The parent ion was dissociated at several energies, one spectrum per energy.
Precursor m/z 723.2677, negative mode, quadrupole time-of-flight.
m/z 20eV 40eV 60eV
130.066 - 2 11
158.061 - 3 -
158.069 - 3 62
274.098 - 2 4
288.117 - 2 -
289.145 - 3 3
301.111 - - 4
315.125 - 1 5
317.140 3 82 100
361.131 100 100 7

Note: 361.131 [C20H17N4O3-] is the top peak at low CE, replaced by 317.140 [C19H17N4O-] once the energy is high.
ADDUCT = [2M-H]-
FORMULA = C20H18N4O3
SMILES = Cc1cc(-n2cncn2)ccc1C(=O)N1Cc2ccccc2CC1C(=O)O
